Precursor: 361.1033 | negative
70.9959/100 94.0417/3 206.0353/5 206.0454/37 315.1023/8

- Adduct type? [M-H]-
- Calculate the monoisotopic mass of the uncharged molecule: 362.1100
- Possible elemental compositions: C12H19ClN6O5 (+0.1 ppm), C18H19FN2O3S (+1.5 ppm), C10H16ClFN10O2 (-6.8 ppm); 120 CHNOPSFCl formulas within 10 ppm
- What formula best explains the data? C18H19FN2O3S
- Degree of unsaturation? 10
- Structure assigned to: 1-{2-[(4-fluorophenyl)methyl]-4-methyl-1,3-thiazole-5-carbonyl}-3-methylpyrrolidine-3-carboxylic acid
- Write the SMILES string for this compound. c1cc(Cc2nc(C)c(C(=O)N3CCC(C)(C(=O)O)C3)s2)ccc1F
- MS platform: Bruker timsTOF Pro 2
- Which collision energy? 40 eV
- Collision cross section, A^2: 201.8
